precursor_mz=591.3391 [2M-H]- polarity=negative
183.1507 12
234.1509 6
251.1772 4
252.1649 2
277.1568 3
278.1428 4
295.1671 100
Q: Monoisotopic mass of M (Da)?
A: 296.1736
Q: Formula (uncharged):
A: C15H24N2O4
Q: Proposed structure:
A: C1CCCCC1CCN(CC(N)=O)C(=O)C1CC1C(=O)O
Q: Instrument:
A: Bruker timsTOF Pro 2
Q: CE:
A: 20/40/60 eV combined
Q: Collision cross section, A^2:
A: 240.0
